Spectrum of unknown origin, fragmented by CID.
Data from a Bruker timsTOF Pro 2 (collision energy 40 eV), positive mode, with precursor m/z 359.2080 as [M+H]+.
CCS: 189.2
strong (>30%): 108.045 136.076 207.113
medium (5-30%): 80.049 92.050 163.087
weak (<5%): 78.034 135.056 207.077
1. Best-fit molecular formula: C19H26N4O3
2. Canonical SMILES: CCOc1ncccc1CNC(=O)c1nn(CC)c2c1CC(C)OC2C
